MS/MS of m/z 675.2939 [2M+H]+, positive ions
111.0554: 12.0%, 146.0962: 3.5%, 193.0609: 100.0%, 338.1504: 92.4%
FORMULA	C19H19N3O3
PRECURSOR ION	C38H39N6O6+
RDBE	12
GROUPS	amide; lactam; benzene ring; pyridine
SMILES	O=C(Nc1cnccc1O)C1CC(=O)N(c2ccc3c(c2)CCC3)C1
NAME	1-(2,3-dihydro-1H-inden-5-yl)-N-(4-hydroxypyridin-3-yl)-5-oxopyrrolidine-3-carboxamide
INSTRUMENT	Bruker timsTOF Pro 2
COLLISION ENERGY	40 eV
CCS	250.4
